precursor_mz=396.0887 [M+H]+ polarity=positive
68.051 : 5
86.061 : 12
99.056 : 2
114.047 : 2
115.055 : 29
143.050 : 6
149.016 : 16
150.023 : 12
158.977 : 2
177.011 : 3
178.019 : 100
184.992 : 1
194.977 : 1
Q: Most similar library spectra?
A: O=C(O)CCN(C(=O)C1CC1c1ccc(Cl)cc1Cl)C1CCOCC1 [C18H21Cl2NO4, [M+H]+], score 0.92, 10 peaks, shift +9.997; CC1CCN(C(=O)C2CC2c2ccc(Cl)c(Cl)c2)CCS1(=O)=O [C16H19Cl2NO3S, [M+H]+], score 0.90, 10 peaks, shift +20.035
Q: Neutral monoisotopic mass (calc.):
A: 395.0803
Q: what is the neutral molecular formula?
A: C18H19Cl2N3O3
Q: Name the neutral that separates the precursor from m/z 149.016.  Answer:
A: C9H14ClN3O3
Q: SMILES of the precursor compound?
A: C1(O)CC(c2nnc(CC)o2)N(C(=O)C2CC2c2ccc(Cl)cc2Cl)C1
Q: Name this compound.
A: (3R,5R)-1-[2-(2,4-dichlorophenyl)cyclopropanecarbonyl]-5-(5-ethyl-1,3,4-oxadiazol-2-yl)pyrrolidin-3-ol
Q: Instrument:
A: Bruker timsTOF Pro 2
Q: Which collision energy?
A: 60 eV
Q: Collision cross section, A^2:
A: 193.1
